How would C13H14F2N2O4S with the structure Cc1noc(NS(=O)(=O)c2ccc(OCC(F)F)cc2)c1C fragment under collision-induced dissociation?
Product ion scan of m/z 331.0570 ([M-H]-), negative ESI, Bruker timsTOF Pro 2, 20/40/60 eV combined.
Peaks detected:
strong (30-100%): [331.058,304.047,108.022,236.020]
medium (5-30%): [107.038,92.027,171.000,221.009,157.047,117.035]
weak (0-5%): [118.030,155.989]
